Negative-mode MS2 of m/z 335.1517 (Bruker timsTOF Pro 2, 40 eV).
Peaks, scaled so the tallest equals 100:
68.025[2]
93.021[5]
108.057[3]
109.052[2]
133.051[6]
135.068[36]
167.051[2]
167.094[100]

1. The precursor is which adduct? [M-H]-
2. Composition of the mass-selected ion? C19H19N4O2-
3. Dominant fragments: 167.094 C7H11N4O-; 135.068 C6H7N4-; 133.051 C6H5N4-
4. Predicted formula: C19H20N4O2
5. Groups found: amide; methoxy; benzene ring; pyrrolidine
6. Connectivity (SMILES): COC1CC(c2ncn[nH]2)N(C(=O)Cc2cccc3ccccc23)C1
